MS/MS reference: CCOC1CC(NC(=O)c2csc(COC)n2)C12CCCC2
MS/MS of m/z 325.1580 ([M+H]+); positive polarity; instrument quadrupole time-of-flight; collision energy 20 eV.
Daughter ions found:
less abundant: [185.0382 [C7H9N2O2S+]	156.0119 [C6H6NO2S+]	153.1277 [C10H17O+]]
abundant: [107.0857 [C8H11+]	325.1586 [C16H25N2O3S+]	173.0385	79.0540 [C6H7+]	279.1166 [C14H19N2O2S+]]
Collision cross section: 178.8
